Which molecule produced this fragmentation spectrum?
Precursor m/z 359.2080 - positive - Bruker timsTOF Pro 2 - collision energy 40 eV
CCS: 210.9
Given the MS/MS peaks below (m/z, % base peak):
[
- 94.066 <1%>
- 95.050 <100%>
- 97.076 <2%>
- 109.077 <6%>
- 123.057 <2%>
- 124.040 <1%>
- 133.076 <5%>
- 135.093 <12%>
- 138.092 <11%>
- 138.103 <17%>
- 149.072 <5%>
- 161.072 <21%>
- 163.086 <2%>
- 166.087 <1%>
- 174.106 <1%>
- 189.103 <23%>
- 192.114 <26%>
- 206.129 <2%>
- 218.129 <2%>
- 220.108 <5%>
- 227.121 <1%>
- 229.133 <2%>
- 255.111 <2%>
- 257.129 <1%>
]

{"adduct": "[M+H]+", "formula": "C19H26N4O3", "smiles": "c1(C)ccoc1CN(CC)C(=O)C1CC(=O)N(C)C1c1cnn(C)c1C"}
